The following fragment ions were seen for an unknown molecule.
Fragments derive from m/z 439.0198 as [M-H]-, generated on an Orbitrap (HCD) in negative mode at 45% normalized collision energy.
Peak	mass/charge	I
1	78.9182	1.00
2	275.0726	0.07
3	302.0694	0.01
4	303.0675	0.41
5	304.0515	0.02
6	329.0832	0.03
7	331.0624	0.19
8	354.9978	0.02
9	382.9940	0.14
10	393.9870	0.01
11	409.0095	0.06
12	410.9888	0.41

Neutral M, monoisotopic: 440.0284
Composition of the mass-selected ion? C20H13BrFN4O2-
What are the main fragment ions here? 410.9888 C18H9BrFN4O2-; 382.9940 C20H8BrN4-; 331.0624 C18H8FN4O2-; 303.0675 C20H7N4-; 78.9182 Br-
Interpret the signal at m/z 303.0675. C20H7N4-
Which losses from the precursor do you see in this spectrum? C2H4 (ethylene) to 410.9888
What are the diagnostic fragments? 78.9182 = bromide
Chemical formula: C20H14BrFN4O2
Unsaturation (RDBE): 15
Anyone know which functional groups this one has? aniline nitrogen, benzene ring, imidazole, aryl fluoride, aryl bromide
SMILES: Fc1ccc(-c2nc3cnc(Br)cn3c2Nc2ccc3c(c2)OCCO3)cc1
